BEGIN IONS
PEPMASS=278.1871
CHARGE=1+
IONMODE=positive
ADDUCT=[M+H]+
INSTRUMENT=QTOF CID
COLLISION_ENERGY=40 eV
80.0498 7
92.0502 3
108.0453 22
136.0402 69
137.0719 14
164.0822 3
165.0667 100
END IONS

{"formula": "C15H23N3O2", "smiles": "Cc1nn(C)c(=O)c(C(=O)N2CCCCCCC2)c1C"}
